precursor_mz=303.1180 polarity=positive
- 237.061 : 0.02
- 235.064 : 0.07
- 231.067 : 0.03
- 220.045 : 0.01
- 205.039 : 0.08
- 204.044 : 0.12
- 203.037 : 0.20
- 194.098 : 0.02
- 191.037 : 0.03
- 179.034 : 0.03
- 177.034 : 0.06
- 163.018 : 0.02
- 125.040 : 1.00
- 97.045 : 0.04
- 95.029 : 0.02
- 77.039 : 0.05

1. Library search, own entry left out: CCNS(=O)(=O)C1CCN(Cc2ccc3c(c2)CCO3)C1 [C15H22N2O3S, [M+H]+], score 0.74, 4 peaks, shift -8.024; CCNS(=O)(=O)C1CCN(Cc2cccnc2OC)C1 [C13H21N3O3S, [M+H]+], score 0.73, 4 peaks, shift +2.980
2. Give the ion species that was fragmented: [M+H]+
3. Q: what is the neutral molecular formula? C13H19FN2O3S
4. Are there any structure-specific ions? 77.039 = phenyl
5. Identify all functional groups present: phenol; tertiary amine; sulfonamide; benzene ring; pyrrolidine; aryl fluoride
6. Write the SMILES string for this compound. c1(CN2CCC(S(=O)(=O)NCC)C2)cc(O)cc(F)c1
7. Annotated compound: N-ethyl-1-[(3-fluoro-5-hydroxyphenyl)methyl]pyrrolidine-3-sulfonamide
8. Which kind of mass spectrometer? Bruker timsTOF Pro 2
9. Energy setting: 40 eV
10. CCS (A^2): 168.6
